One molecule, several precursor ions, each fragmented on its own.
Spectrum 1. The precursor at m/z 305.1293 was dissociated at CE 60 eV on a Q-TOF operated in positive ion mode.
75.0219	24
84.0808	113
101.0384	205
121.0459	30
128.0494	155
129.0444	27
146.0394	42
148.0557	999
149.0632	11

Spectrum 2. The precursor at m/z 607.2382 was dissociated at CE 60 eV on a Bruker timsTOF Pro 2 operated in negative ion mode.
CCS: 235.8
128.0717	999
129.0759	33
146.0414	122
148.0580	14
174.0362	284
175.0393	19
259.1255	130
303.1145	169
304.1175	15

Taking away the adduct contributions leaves 304.1220 from 305.1293 as [M+H]+; 304.1227 from 607.2382 as [2M-H]-.
formula	C16H17FN2O3
fragments	from the [2M-H]- precursor, 303.1145 C16H16FN2O3-; 259.1255 C15H16FN2O-; 174.0362 C10H5FNO-; 146.0414 C9H5FN-; 128.0717 C6H10NO2-
smiles	O=C(Cc1c[nH]c2cc(F)ccc12)N1CCC(C)(C(=O)O)C1
name	1-[2-(6-fluoro-1H-indol-3-yl)acetyl]-3-methylpyrrolidine-3-carboxylic acid
